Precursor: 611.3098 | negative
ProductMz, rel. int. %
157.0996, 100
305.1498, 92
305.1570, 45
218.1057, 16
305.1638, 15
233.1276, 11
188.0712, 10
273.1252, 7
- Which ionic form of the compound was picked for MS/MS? [2M-H]-
- Write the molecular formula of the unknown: C16H22N2O4
- Peak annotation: 305.1498 C16H21N2O4-, 233.1276 C13H17N2O2-, 157.0996 C7H13N2O2-
- Assigned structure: COc1ccc(CC(=O)N2CCN(CCC(=O)O)CC2)cc1
- Compound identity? 3-{4-[2-(4-methoxyphenyl)acetyl]piperazin-1-yl}propanoic acid
- Instrument: Bruker timsTOF Pro 2
- CE: 40 eV
- Collision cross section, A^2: 237.2
